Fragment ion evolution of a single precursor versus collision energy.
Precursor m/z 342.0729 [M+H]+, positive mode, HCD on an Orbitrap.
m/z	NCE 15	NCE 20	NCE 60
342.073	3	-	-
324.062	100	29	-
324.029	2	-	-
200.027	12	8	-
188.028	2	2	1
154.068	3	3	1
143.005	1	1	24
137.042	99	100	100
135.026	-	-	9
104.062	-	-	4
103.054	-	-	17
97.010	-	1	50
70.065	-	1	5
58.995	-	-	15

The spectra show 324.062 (C16H16ClFNOS+) as the strongest signal at low energy, with 137.042 (C8H9S+) taking its place at high energy.
Q: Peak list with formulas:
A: 324.062 C16H16ClFNOS+; 200.027 C9H8ClFNO+; 143.005 C7H5ClF+; 137.042 C8H9S+; 97.010 C5H5S+
Q: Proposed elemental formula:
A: C16H17ClFNO2S
Q: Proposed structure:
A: CC(O)(CNC(=O)Cc1c(F)cccc1Cl)Cc1ccsc1
